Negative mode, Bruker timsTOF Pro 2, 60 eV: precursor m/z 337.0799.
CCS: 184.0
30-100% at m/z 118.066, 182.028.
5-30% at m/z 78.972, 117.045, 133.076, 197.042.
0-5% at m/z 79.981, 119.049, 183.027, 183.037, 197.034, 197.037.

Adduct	[M-H]-
Neutral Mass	338.0856
Formula	C16H19ClN2O2S
Smiles	CC(c1cccc(S(N)(=O)=O)c1)N(C)Cc1ccc(Cl)cc1
Name	3-(1-{[(4-chlorophenyl)methyl](methyl)amino}ethyl)benzene-1-sulfonamide
